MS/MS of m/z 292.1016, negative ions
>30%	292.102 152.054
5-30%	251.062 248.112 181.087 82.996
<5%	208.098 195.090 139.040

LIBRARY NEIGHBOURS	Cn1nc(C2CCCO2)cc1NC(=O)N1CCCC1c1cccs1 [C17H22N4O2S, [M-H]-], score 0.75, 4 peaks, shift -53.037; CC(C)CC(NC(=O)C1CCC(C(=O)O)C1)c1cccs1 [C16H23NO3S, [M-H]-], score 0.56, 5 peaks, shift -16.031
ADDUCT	[M-H]-
FORMULA	C15H19NO3S
FRAGMENTS	251.062 C12H13NO3S-; 248.112 C14H18NOS-; 181.087 C10H13O3-; 152.054 C8H10NS-; 82.996 C4H3S-
SMILES	C=CCN(Cc1cccs1)C(=O)C1CCC(C(=O)O)C1
INSTRUMENT	Bruker timsTOF Pro 2
COLLISION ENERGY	20 eV
CCS	171.4
